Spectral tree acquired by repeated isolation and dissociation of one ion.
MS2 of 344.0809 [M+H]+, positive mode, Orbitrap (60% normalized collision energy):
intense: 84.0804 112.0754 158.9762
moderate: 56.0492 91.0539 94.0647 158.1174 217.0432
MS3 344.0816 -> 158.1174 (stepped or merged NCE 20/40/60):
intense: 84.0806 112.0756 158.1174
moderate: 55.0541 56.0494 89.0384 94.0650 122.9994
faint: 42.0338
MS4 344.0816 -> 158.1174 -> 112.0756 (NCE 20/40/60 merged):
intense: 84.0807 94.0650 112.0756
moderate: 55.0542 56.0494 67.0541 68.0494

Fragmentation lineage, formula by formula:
C16H20Cl2NO3+ -(C8H4Cl2O)-> C8H16NO2+ -(C2H6O)-> C6H10NO+
1. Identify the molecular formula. C16H19Cl2NO3
2. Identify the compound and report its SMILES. CCOC(=O)C1CCN(C(=O)Cc2ccc(Cl)c(Cl)c2)CC1
